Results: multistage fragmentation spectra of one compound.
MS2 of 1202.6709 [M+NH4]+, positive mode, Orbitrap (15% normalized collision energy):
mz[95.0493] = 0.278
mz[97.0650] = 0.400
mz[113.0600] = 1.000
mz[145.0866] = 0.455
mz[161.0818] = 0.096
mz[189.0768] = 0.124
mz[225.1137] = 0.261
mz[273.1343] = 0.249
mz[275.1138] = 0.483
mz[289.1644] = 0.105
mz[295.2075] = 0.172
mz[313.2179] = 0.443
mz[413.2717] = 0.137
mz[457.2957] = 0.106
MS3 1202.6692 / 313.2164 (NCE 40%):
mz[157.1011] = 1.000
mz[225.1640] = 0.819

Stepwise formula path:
C60H100NO23+, minus C39H71NO21 gives C21H29O2+
{"formula": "C60H96O23", "class": "Steroids and steroid derivatives / Steroidal glycosides", "np_class": "Terpenoids / Steroids", "name": "Hoodigoside G", "smiles": "CC=C(C)C(=O)OC1CC2C(CC=C3CC(OC4CC(OC)C(OC5CC(OC)C(OC6OC(C)C(OC7CC(OC)C(OC8OC(CO)C(O)C(O)C8O)C(C)O7)C(OC)C6O)C(C)O5)C(C)O4)CCC32C)C2(O)CCC(C(C)=O)C12C"}
